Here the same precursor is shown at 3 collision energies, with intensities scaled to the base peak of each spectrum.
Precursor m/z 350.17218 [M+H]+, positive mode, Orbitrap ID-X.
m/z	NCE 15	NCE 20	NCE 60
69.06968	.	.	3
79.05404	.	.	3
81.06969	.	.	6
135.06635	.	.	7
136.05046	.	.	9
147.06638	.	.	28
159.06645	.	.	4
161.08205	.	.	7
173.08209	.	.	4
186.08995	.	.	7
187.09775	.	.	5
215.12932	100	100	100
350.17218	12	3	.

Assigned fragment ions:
215.12932 C12H15N4+, 147.06638 C7H7N4+
Neutral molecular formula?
C18H19N7O
Which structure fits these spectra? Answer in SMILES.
c1cn2nc(OCC3CCN(c4ccn5nccc5n4)CC3)ccc2n1
